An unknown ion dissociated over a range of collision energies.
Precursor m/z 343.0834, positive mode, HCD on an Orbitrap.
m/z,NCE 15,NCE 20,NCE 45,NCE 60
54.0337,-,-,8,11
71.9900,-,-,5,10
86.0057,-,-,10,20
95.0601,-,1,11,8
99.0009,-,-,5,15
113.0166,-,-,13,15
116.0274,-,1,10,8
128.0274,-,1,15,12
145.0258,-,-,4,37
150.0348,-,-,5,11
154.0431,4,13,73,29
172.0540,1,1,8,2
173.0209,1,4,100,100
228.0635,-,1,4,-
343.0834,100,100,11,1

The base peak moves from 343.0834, C14H14F3N4OS+, at the lowest energy to 173.0209, C8H4F3O+, at the highest.
- Which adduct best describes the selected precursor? [M+H]+
- Which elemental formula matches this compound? C14H13F3N4OS
- Identify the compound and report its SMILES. Cc1nnc(N2CC(NC(=O)c3ccccc3C(F)(F)F)C2)s1
